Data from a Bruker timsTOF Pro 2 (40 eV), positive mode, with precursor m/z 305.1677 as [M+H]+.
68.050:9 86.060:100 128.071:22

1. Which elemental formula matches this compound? C14H22F2N2O3
2. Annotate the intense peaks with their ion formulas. 128.071 C6H10NO2+; 86.060 C4H8NO+; 68.050 C4H6N+
3. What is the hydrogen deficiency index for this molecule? 4
4. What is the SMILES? CC(=O)N1CC(O)CC1C(=O)NCC1CCC(F)(F)CC1
